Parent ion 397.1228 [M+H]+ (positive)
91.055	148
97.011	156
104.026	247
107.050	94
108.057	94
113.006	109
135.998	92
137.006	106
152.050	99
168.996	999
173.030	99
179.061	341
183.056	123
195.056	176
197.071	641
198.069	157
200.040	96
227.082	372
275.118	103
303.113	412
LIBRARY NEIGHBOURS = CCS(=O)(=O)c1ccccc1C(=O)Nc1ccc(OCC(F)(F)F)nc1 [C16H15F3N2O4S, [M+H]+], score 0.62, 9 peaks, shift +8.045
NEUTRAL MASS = 396.1144
FORMULA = C21H20N2O4S
PRECURSOR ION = C21H21N2O4S+
GROUPS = amide; sulfone; benzene ring; pyridine
SMILES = c1cccc(S(=O)(=O)CC)c1C(=O)Nc1ccc(Oc2ccc(C)cc2)nc1
INSTRUMENT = Bruker timsTOF Pro 2
COLLISION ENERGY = 60 eV
CCS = 198.2
